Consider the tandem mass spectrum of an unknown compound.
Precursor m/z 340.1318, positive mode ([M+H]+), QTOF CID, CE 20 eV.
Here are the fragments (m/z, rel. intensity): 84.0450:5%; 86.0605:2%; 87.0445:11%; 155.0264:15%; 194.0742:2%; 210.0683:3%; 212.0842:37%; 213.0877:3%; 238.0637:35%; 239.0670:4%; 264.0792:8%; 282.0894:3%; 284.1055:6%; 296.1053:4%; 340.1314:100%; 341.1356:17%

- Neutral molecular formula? C17H22ClNO4
- Resolved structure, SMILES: CC1COC(c2ccccc2Cl)CN1C(=O)CC1OCCCO1
